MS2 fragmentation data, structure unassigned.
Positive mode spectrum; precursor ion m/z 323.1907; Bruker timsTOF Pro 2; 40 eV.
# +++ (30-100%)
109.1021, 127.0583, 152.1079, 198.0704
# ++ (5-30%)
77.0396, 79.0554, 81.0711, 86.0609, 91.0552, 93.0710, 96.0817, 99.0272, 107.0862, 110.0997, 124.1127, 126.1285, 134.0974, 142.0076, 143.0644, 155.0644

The [M+H]+ assignment implies a neutral mass of 323.1907 - 1.0073 = 322.1834 Da.
10 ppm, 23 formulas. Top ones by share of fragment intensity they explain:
C16H26N4OS +2.1 ppm, 83%
C14H31N2O2PS -3.0 ppm, 65%
C14H28FN2O3P +3.9 ppm, 81%
Coverage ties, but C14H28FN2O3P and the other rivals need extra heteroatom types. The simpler C16H26N4OS is right (+2.1 ppm; RDBE 6).
Explaining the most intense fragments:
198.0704 C8H12N3OS+, loss of C8H15N
152.1079 C9H14NO+, loss of C7H13N3S
134.0974 C9H12N+, loss of C7H15N3OS
126.1285 C8H16N+, loss of C8H11N3OS
124.1127 C8H14N+, loss of C8H13N3OS
109.1021 C8H13+, loss of C8H14N4OS
93.0710 C7H9+, loss of C9H18N4OS
Spectrum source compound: CC(C)(C)c1nnc(CNC(=O)N2CCCC2C2CCC2)s1, C16H26N4OS.
Similar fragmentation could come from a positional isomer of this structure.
